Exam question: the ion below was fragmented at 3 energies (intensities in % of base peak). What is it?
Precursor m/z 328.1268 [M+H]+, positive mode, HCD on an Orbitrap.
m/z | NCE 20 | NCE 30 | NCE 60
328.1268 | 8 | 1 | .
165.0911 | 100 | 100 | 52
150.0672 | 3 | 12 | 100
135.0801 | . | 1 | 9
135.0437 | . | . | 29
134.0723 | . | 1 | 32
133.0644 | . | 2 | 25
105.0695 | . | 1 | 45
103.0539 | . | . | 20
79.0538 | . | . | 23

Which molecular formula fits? C15H16F3N3O2. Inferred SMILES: COc1ccc(CCNc2nccc(C(F)(F)F)n2)cc1OC.
